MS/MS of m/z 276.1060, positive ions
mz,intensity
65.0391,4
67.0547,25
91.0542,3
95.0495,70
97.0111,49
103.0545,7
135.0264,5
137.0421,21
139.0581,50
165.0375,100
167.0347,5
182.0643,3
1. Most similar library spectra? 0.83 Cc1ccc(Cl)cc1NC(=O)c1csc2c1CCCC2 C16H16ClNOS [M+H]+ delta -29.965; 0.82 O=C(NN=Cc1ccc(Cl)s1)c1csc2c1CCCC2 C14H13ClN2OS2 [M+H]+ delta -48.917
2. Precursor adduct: [M+H]+
3. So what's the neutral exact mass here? 275.0980
4. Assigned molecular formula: C15H17NO2S
5. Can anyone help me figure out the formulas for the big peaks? 165.0375 C9H9OS+; 139.0581 C8H11S+; 97.0111 C5H5S+; 95.0495 C6H7O+; 67.0547 C5H7+
6. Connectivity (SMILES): O=C(NCCc1ccco1)c1csc2c1CCCC2
7. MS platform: Bruker timsTOF Pro 2
8. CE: 40 eV
9. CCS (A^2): 161.8
